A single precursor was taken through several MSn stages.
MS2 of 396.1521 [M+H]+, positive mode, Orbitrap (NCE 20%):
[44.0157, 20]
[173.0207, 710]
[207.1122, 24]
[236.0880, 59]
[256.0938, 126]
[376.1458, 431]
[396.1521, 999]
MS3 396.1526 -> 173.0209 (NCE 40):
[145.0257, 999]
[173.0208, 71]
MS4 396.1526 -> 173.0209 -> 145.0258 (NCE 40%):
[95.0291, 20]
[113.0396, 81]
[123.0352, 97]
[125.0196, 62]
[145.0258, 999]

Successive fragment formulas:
C19H21F3N3O3+ -(C11H17N3O2)-> C8H4F3O+ -(CO)-> C7H4F3+
- Molecular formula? C19H20F3N3O3
- Proposed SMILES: O=C(c1ccccc1C(F)(F)F)N1CCC(N2CC(=O)N(C3CC3)C2=O)CC1
